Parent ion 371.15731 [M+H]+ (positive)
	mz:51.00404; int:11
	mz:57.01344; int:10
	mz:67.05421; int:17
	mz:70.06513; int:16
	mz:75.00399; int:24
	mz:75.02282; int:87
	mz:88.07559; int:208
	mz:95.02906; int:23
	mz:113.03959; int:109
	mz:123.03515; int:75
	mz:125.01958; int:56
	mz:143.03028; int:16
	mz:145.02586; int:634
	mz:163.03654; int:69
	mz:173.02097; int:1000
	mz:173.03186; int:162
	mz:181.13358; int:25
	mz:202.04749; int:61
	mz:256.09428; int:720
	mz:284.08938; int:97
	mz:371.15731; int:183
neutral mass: 370.1504
candidate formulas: C18H21F3N2O3 (-1.1 ppm), C14H25F6O2P (+1.1 ppm), C18H24ClF5 (+3.7 ppm); 45 CHNOPSFCl formulas within 5 ppm
formula: C18H21F3N2O3
fragments: 256.09428 C13H13F3NO+, 173.02097 C8H4F3O+, 145.02586 C7H4F3+
rdbe: 8
smiles: c1cc(C(=O)N2CCC(C(=O)N3CCOCC3)CC2)cc(C(F)(F)F)c1
instrument: Orbitrap ID-X, MSn scans merged into one pseudo-MS2
collision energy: NCE 20/30/40/60 merged
